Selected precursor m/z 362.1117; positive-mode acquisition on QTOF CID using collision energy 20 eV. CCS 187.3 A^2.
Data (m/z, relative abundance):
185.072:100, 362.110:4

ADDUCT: [M+H]+
FORMULA: C18H14F3N3O2
GROUPS: amide, benzene ring, pyrazole, aryl fluoride
SMILES: Cc1cc(C(=O)Nc2ccc(OC(F)F)c(F)c2)nn1-c1ccccc1
